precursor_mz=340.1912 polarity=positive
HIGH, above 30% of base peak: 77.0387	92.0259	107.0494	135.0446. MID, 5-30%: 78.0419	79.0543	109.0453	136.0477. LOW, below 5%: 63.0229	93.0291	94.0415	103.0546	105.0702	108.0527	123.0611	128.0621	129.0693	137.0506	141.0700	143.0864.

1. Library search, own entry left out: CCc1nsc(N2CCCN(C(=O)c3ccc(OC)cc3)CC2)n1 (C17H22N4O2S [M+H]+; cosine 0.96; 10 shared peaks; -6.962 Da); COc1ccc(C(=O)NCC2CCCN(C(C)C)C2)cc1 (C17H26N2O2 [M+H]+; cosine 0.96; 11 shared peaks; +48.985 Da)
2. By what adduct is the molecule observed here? [M+H]+
3. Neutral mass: 339.1834
4. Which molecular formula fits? C21H25NO3
5. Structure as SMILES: COc1ccc(C(=O)NCC2(c3ccccc3C)CCOCC2)cc1
6. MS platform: Bruker timsTOF Pro 2
7. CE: 60 eV
8. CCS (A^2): 183.3
